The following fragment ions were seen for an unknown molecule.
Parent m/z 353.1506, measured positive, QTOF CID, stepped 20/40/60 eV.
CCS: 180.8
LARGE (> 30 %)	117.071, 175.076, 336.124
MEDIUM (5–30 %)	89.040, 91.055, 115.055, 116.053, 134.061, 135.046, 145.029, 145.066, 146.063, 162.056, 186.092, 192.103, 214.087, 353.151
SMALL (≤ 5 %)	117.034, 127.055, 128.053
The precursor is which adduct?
[M+H]+
Neutral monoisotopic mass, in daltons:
352.1423
Formula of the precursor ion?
C20H21N2O4+
Fragment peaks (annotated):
336.124 C20H18NO4+, 175.076 C11H11O2+, 135.046 C8H7O2+, 117.071 C9H9+, 115.055 C9H7+
Which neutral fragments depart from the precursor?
H3N (ammonia) to 336.124
So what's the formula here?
C20H20N2O4
How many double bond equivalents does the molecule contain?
12
Functional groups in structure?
amide, benzene ring, pyrrolidine
Tentative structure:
NC(=O)c1ccccc1CC(=O)N1CCCC1c1ccc2c(c1)OCO2
